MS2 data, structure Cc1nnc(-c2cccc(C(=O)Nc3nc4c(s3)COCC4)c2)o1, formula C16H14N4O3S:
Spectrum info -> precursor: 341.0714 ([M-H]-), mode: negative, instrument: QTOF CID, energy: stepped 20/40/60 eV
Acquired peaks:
341.072:177[C16H13N4O3S-] 311.062:999[C15H11N4O2S-] 254.040:463 227.057:25 220.052:35 170.036:161[C9H4N3O-] 150.998:207[C6H3N2OS-]
